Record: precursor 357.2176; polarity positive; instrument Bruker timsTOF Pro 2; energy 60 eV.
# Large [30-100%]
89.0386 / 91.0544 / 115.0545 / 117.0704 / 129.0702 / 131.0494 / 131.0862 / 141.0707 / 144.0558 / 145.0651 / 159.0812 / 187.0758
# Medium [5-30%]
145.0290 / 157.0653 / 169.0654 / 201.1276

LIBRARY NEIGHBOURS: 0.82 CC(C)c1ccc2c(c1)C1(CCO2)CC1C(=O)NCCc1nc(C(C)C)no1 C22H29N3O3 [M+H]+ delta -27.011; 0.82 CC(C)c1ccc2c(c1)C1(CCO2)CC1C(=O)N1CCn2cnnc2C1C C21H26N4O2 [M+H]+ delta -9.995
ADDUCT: [M+H]+
CANDIDATE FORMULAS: C21H28N2O3 (+0.9 ppm), C14H34ClN4O2P (-1.3 ppm), C15H29N6O2P (+3.8 ppm), C18H29F5O (-9.9 ppm); 41 CHNOPSFCl formulas within 10 ppm
FORMULA: C21H28N2O3
FRAGMENTS: 187.0758 C12H11O2+, 159.0812 C11H11O+, 144.0558 C10H8O+, 141.0707 C11H9+, 131.0862 C10H11+
DIAGNOSTIC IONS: 91.0544 = benzyl/tropylium
SMILES: CC(C)c1ccc2c(c1)C1(CCO2)CC1C(=O)N1CCCNC(=O)C1C
